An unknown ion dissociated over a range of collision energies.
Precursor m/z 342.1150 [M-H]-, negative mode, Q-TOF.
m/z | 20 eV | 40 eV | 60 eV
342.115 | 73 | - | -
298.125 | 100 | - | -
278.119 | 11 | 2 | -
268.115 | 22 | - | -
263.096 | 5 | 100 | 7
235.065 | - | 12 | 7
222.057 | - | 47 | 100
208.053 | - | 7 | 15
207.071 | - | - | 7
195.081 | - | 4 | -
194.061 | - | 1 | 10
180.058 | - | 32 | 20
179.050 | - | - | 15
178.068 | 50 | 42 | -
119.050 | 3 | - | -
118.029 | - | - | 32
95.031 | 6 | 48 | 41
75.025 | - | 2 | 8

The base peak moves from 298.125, C18H17FNO2-, at the lowest energy to 222.057, C11H9FNO3-, at the highest.
Q: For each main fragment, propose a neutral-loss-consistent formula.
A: 298.125 C18H17FNO2-; 268.115 C17H15FNO-; 235.065 C12H10FNO3-; 222.057 C11H9FNO3-; 178.068 C10H9FNO-; 95.031 C6H4F-
Q: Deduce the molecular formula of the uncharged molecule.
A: C19H18FNO4
Q: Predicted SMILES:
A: c1cc(OC)ccc1CN(C(=O)c1ccc(C(=O)O)cc1F)C1CC1
Q: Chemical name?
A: 4-{cyclopropyl[(4-methoxyphenyl)methyl]carbamoyl}-3-fluorobenzoic acid
